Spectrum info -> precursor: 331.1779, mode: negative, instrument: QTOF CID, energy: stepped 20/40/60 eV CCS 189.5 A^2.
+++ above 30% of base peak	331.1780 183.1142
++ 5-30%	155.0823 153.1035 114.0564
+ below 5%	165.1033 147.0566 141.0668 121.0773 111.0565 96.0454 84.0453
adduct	[M-H]-
neutral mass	332.1848
precursor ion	C17H23N4O3-
fragments	183.1142 C9H15N2O2-, 155.0823 C7H11N2O2-, 153.1035 C8H13N2O-, 114.0564 C5H8NO2-, 84.0453 C4H6NO-
formula	C17H24N4O3
groups	amide, urea, pyridine, piperazine
smiles	Cc1ccc(NC(=O)N2CCN(C(=O)C3CCCO3)CC2)c(C)n1
